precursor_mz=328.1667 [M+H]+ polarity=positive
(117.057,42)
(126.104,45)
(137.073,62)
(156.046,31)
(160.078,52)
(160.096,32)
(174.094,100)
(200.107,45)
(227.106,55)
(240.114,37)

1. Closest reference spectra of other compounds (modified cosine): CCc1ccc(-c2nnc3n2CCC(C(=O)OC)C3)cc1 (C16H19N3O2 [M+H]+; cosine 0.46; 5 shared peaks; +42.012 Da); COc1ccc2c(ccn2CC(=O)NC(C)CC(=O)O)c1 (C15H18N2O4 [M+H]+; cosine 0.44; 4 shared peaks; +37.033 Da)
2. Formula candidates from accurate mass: C12H27Cl2N5O (+0.5 ppm), C11H27ClN5O2P (+1.0 ppm), C15H28ClF2NS (-1.5 ppm), C18H21N3O3 (+3.5 ppm), C13H22ClN7O (+6.1 ppm); 35 CHNOPSFCl formulas within 10 ppm
3. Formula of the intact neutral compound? C18H21N3O3
4. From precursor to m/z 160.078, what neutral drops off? C8H12N2O2
5. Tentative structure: COc1ccc2[nH]cc(CC(=O)N3CCN(C(=O)C4CC4)C3)c2c1
6. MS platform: Bruker timsTOF Pro 2
7. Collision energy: 40 eV
8. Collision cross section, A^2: 181.0
